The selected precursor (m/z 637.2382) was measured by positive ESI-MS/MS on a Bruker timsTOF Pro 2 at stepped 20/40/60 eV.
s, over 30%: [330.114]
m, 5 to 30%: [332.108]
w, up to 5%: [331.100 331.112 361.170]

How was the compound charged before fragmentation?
[2M+Na]+
So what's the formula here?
C16H21NO3S
